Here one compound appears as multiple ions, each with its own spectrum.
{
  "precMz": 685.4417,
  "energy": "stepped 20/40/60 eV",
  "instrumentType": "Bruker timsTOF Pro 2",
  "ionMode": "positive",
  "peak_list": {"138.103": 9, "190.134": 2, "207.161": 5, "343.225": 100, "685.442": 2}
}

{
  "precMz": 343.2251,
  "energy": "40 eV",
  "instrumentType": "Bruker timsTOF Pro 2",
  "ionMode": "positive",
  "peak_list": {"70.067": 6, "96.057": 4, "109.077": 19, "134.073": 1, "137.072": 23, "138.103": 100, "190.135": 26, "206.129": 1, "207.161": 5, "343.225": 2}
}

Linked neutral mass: 342.2172 from 685.4417 as [2M+H]+; 342.2178 from 343.2251 as [M+H]+
FORMULA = C18H26N6O
FRAGMENTS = from the [2M+H]+ precursor, 343.225 C18H27N6O+, 207.161 C11H19N4+, 138.103 C7H12N3+
SMILES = Cc1n[nH]c(C)c1CC(=O)N1CCCC1c1nnc2n1CCCCC2
